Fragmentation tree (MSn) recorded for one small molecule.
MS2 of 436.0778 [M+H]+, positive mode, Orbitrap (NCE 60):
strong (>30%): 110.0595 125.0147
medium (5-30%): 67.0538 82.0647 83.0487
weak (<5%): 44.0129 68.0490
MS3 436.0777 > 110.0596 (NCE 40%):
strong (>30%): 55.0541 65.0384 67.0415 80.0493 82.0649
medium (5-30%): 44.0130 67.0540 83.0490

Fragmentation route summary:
C21H20ClFNO4S+ -(C15H12ClFO3S)-> C6H8NO+
Q: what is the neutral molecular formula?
C21H19ClFNO4S
Give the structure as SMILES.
Cc1cc(S(=O)(=O)C(CNC(=O)Cc2ccc(Cl)cc2)c2ccco2)ccc1F
